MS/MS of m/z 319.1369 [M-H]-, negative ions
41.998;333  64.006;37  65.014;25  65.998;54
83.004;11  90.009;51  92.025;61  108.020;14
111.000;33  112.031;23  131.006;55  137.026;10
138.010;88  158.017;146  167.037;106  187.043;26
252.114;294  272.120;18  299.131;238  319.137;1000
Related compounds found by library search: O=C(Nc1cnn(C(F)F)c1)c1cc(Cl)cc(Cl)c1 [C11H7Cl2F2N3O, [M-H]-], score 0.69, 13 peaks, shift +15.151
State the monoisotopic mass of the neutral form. 320.1449
Which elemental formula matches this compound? C16H18F2N4O
Which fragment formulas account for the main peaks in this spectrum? 299.131 C16H16FN4O-, 252.114 C15H14N3O-, 138.010 C5HFN3O-, 92.025 C4H2N3-, 41.998 CNO-
Which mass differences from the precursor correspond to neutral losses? FH (hydrogen fluoride) to 299.131
From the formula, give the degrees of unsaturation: 9
Deduced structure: Cc1ccccc1CC1CN(C(=O)Nc2cnn(C(F)F)c2)C1
Instrument: Orbitrap ID-X
Collision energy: stepped or merged NCE 20/30/60
